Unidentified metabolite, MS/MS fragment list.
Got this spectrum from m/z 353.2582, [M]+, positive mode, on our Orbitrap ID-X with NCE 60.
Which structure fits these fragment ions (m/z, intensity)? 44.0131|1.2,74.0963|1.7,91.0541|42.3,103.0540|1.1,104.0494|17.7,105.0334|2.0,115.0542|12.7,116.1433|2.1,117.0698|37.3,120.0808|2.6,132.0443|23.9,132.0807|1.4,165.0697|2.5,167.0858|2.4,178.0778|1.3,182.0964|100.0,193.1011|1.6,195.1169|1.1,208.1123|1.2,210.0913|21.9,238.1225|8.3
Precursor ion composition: C23H33N2O+
Major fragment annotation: 210.0913 C14H12NO+; 182.0964 C13H12N+; 132.0443 C8H6NO+
Fragment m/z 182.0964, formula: C13H12N+
Neutral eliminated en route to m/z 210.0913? C9H21N
Provide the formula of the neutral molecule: C23H33N2O+
Classification: Benzenoids > Benzene and substituted derivatives > Diphenylmethanes
Detected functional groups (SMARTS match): amide; quaternary ammonium; benzene ring
What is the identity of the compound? isopropamide
Report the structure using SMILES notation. CC(C)[N+](C)(CCC(C(N)=O)(c1ccccc1)c1ccccc1)C(C)C
